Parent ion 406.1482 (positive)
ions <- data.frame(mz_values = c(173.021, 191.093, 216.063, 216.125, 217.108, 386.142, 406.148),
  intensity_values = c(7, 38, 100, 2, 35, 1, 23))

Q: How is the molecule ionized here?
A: [M+H]+
Q: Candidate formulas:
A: C17H29ClN3O2PS (+0.6 ppm), C19H18F3N5O2 (-0.8 ppm), C11H25F2N7O3S2 (-4.7 ppm); 67 CHNOPSFCl formulas within 5 ppm
Q: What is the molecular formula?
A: C19H18F3N5O2
Q: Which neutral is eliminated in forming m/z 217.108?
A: C8H6F3NO
Q: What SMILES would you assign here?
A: Cc1cc(C)n(-c2ccc(=O)n(CCNC(=O)c3cccc(C(F)(F)F)c3)n2)n1
Q: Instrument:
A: Orbitrap ID-X
Q: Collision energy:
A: NCE 30%
